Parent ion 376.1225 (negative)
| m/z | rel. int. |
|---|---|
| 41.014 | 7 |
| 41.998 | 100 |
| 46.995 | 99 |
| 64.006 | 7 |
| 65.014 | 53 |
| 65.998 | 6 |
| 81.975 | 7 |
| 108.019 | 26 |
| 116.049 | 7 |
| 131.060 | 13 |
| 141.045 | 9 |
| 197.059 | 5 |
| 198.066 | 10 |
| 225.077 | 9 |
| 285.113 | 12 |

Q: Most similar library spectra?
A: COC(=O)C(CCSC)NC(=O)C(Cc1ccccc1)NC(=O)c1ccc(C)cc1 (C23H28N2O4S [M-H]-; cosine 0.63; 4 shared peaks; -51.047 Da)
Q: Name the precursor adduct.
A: [M-H]-
Q: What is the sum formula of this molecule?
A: C20H19N5OS
Q: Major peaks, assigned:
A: 285.113 C18H13N4-; 225.077 C12H9N4O-; 141.045 C9H5N2-; 131.060 C8H7N2-; 46.995 CH3S-
Q: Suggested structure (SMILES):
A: CSc1nn(Cc2ccccc2)c(N)c1-c1nc(-c2cccc(C)c2)no1
Q: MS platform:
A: Orbitrap ID-X
Q: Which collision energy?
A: NCE 60
